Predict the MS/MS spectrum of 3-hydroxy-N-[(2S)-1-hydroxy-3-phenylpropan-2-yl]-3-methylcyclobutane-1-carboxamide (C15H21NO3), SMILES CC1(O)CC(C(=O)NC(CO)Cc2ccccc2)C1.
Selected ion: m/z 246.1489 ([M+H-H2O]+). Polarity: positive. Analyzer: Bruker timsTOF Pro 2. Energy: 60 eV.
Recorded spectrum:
91.055	100
115.054	14
65.038	11
77.039	11
67.054	10
117.070	5
103.055	5
105.071	4
79.055	3
Collision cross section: 154.9
